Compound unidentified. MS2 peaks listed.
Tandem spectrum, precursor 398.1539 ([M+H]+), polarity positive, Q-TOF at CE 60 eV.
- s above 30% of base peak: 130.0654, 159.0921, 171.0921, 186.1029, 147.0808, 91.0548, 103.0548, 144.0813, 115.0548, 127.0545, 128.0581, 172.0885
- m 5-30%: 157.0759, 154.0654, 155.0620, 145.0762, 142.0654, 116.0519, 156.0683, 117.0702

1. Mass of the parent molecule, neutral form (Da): 397.1460
2. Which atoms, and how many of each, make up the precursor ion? C21H24N3O3S+
3. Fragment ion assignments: 186.1029 C11H12N3+, 171.0921 C11H11N2+, 159.0921 C10H11N2+, 147.0808 C10H11O+, 127.0545 C10H7+, 115.0548 C9H7+, 103.0548 C8H7+, 91.0548 C7H7+
4. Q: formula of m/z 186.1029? C11H12N3+
5. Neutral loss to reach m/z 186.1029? C10H12O3S
6. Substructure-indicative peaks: 91.0548 = benzyl/tropylium
7. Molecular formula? C21H23N3O3S
8. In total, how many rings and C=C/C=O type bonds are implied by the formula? 12
9. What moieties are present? sulfonamide, benzene ring, pyrazole
10. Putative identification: 2-(2,3-dihydro-1-benzofuran-5-yl)-N-[(1-methyl-3-phenyl-1H-pyrazol-4-yl)methyl]ethane-1-sulfonamide
11. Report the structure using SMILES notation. Cn1cc(CNS(=O)(=O)CCc2ccc3c(c2)CCO3)c(-c2ccccc2)n1
